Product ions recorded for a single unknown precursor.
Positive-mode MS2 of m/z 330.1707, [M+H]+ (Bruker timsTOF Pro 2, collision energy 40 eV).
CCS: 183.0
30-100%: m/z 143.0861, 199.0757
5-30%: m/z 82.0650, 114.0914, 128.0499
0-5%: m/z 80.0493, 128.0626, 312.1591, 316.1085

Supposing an [M+H]+ ion, M works out to 330.1707 - 1.0073 = 329.1634 Da.
My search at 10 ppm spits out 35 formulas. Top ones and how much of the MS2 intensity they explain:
C10H25FN5O4P +1.8 ppm, 95%
C19H23NO4 +2.2 ppm, 98%
C12H20FN7O3 +6.9 ppm, 96%
Since C19H23NO4 explains more fragment intensity than any rival, it was chosen (+2.2 ppm, RDBE 9).
Major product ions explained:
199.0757 C13H11O2+, loss of C6H13NO2
143.0861 C11H11+, loss of C8H13NO4
128.0626 C10H8+, loss of C9H16NO4
114.0914 C6H12NO+, loss of C13H12O3
82.0650 C5H8N+, loss of C14H16O4
The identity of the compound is CCc1ccc(-c2ccc(C(=O)N3CC(OC)CC3CO)o2)cc1, formula C19H23NO4.
